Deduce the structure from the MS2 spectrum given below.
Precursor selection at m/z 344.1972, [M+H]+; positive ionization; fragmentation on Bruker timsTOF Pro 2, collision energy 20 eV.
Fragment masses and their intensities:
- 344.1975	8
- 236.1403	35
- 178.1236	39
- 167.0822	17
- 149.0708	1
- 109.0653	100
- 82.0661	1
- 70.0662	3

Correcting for [M+H]+, the parent compound comes out at 344.1972 - 1.0073 = 343.1899 Da.
Even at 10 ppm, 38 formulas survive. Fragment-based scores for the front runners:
C19H25N3O3 +1.0 ppm, 100%
C12H25N9OS -1.0 ppm, 100%
C16H26FN3O4 -2.4 ppm, 100%
C14H26ClN7O +3.5 ppm, 100%
Fragment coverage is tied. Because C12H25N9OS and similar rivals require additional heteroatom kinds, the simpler C19H25N3O3 is chosen (+1.0 ppm; RDBE 9).
Fragments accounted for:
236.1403 C12H18N3O2+, loss of C7H8O
178.1236 C11H16NO+, loss of C8H10N2O2
167.0822 C8H11N2O2+, loss of C11H15NO
109.0653 C7H9O+, loss of C12H17N3O2
Possible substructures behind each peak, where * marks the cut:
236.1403 *N1CCC(Oc2ccnc(CNC(C)=O)c2)C1
178.1236 *C1CCN(Cc2ccc(CC)o2)C1
167.0822 *Oc1ccnc(CNC(C)=O)c1
109.0653 *Cc1ccc(CC)o1
The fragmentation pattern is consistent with CCc1ccc(CN2CCC(Oc3ccnc(CNC(C)=O)c3)C2)o1, formula C19H25N3O3.
